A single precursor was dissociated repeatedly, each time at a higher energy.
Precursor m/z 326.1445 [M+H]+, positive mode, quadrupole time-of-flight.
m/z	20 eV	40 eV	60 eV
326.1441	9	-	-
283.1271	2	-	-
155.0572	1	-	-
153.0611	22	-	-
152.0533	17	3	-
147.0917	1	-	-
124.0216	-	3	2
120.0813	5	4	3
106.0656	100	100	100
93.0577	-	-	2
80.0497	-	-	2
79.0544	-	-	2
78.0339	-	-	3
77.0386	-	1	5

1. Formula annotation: C17H19N5S
2. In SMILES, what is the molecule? Cc1ccc(-n2nnnc2SCCCc2ccncc2)cc1C
